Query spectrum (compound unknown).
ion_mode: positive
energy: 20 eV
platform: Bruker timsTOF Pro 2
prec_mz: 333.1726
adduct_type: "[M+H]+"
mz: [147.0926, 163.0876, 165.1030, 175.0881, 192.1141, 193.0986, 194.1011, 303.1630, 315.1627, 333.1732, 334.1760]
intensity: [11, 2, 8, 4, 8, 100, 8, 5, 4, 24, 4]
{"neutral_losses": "H2O (water) to 315.1627, CH2O (formaldehyde) to 303.1630", "formula": "C17H21FN4O2", "rdbe": "9", "smiles": "CC(NC(=O)c1cn(C)nc1C1CCOCC1)c1cncc(F)c1"}
